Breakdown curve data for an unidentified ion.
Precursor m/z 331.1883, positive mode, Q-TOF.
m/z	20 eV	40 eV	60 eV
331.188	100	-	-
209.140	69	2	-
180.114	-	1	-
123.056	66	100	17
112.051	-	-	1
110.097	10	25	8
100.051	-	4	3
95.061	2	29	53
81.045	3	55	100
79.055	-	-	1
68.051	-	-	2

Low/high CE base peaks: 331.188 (C16H23N6O2+) / 81.045 (C4H5N2+).
1. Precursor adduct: [M+H]+
2. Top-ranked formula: C16H22N6O2
3. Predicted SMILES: Cn1c(C2C(C3CC3)CCN2C(=O)CCc2c[nH]cn2)n[nH]c1=O
